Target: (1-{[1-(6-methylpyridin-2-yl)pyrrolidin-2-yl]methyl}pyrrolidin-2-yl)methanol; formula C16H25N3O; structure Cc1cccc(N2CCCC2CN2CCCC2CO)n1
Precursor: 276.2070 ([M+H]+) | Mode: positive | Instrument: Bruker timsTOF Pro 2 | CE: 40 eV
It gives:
above 30% of base peak: m/z 175.124 [C11H15N2+]
5-30%: m/z 121.077 [C7H9N2+], 147.092 [C9H11N2+]
below 5%: m/z 92.050 [C6H6N+], 133.077 [C8H9N2+]
